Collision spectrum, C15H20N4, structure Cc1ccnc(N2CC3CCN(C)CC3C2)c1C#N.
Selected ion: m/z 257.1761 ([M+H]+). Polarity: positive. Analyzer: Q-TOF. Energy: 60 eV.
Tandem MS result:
# over 30%
146.072, 119.061, 117.045, 90.034
# 5 to 30%
108.081, 94.065, 92.050, 77.039
CCS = 156.2
